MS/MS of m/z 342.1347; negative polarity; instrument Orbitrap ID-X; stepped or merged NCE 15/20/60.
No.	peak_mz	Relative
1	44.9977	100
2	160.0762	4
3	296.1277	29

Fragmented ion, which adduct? [M+HCOO]-. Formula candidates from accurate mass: C18H19NO3 (0.0 ppm), C10H21ClFN5O2 (-1.0 ppm), C10H23N3O5S (+2.2 ppm), C15H20FNO4 (-3.8 ppm); 15 CHNOPSFCl formulas within 5 ppm. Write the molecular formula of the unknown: C18H19NO3. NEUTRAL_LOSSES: CH2O2 (formic acid from the adduct) to 296.1277. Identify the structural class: Cinnamic acids and derivatives / Cinnamic acid amides. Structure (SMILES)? COc1ccc(C(O)CNC(=O)C=Cc2ccccc2)cc1. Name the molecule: (-)-aegeline.
